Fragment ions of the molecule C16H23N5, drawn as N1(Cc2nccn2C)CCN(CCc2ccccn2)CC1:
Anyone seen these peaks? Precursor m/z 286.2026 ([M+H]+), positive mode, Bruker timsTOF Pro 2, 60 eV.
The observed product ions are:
78.0337 56 C5H4N+
80.0496 50 C5H6N+
82.0655 134 C5H8N+
83.0610 188 C4H7N2+
94.0651 55 C6H8N+
95.0606 999 C5H7N2+
97.0767 126 C5H9N2+
98.0841 272 C5H10N2+
104.0497 39 C7H6N+
106.0657 175 C7H8N+
107.0609 46 C6H7N2+
109.0763 69 C6H9N2+
111.0922 487 C6H11N2+
118.0658 47 C8H8N+
136.0876 103 C7H10N3+
147.0937 39 C9H11N2+
Ion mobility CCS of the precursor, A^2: 167.7
